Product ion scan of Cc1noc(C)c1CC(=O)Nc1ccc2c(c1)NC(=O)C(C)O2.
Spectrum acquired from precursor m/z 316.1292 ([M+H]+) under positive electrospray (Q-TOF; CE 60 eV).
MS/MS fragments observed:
strong (>30%): 149.072 [C8H9N2O+] 135.056 [C7H7N2O+] 123.057 [C6H7N2O+] 122.060 [C7H8NO+] 121.076 [C7H9N2+] 104.049 [C7H6N+] 94.066 [C6H8N+] 77.039 [C6H5+]
